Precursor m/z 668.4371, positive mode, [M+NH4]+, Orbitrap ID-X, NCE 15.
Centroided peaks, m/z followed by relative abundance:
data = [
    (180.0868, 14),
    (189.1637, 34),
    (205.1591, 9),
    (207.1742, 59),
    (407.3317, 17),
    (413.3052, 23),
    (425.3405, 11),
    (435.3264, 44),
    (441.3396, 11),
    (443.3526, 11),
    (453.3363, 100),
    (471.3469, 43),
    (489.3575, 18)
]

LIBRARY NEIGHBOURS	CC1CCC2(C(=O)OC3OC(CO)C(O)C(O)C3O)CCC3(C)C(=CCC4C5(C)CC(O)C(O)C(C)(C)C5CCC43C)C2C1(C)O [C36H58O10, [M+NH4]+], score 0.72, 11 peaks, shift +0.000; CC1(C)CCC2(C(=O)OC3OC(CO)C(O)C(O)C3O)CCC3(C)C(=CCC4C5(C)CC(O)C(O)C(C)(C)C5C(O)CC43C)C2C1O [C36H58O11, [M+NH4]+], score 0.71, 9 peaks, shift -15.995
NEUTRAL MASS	650.4030
FORMULA	C36H58O10
PRECURSOR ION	C36H62NO10+
CLASS	Lipids and lipid-like molecules > Prenol lipids > Terpene glycosides
NP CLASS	Terpenoids; Triterpenoids
SMILES	O1C(CO)C(O)C(O)C(O)C1OC(=O)C12CCC(C)C(C)(O)C1C1=CCC3C4(C)CCC(O)C(C)(CO)C4CCC3(C)C1(C)CC2
NAME	Pedunculoside
REPORTED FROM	Ilex rotunda, Rubus ellipticus, Rubus crataegifolius, among others
